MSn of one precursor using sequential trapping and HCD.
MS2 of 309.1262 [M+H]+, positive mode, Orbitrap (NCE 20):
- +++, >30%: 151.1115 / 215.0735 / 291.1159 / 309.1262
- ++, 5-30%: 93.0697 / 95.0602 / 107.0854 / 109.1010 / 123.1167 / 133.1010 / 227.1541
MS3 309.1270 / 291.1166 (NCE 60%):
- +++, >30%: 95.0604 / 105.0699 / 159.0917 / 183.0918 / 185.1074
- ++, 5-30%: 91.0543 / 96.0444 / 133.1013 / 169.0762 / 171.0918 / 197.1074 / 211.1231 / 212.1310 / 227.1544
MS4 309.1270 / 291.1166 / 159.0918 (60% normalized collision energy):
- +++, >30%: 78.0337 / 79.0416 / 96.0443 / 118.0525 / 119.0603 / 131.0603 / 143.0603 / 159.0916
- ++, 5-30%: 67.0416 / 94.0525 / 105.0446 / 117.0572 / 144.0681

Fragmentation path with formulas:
C15H21N2O3S+, minus H2O gives C15H19N2O2S+
1. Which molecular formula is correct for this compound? C15H20N2O3S
2. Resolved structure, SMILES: CC1(C)C2CCC1(CS(=O)(=O)Nc1ccccn1)C(=O)C2
